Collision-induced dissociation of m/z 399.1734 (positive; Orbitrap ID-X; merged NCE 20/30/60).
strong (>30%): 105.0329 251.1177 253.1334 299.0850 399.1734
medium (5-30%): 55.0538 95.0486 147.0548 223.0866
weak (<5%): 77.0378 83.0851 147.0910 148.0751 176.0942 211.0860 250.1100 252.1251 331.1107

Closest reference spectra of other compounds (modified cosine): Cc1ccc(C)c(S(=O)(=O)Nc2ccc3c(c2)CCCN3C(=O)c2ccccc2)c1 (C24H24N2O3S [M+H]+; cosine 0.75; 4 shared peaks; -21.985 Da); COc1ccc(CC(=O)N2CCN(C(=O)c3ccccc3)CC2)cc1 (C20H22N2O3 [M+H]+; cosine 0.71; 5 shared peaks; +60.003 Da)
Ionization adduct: [M+H]+
Assigned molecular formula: C22H26N2O3S
Annotated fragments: 299.0850 C16H15N2O2S+, 253.1334 C16H17N2O+, 251.1177 C16H15N2O+, 105.0329 C7H5O+, 55.0538 C4H7+
Substructure-indicative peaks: 105.0329 = benzoyl
Putative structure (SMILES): O=C(c1ccccc1)N1CCCc2ccc(NS(=O)(=O)C3CCCCC3)cc21
